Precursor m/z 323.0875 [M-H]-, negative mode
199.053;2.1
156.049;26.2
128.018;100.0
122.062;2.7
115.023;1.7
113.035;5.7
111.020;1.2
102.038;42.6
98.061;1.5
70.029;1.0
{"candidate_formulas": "C17H21ClO2S (-0.9 ppm), C15H17FN2O3S (+1.2 ppm), C10H12N8O5 (+5.3 ppm), C8H14F2N8O2S (+5.9 ppm), C7H16ClF3N6O3 (+7.2 ppm); 73 CHNOPSFCl formulas within 10 ppm", "formula": "C15H17FN2O3S", "smiles": "Cc1sc(=O)n(CCC(=O)NCc2ccc(O)c(F)c2)c1C", "instrument": "Bruker timsTOF Pro 2", "collision_energy": "40 eV", "ccs": "168.8"}
